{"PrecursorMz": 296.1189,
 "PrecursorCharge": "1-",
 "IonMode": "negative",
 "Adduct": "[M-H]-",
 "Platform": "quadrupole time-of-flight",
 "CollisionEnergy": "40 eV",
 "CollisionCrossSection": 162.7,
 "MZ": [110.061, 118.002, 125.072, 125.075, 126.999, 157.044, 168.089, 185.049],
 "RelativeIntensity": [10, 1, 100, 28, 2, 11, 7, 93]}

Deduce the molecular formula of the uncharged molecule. C12H19N5O2S. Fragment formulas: 185.049 C6H9N4OS-, 110.061 C6H8NO-. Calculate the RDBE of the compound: 6. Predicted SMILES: C=CCNC(=O)C(C)Sc1nnnn1C1CCOCC1.
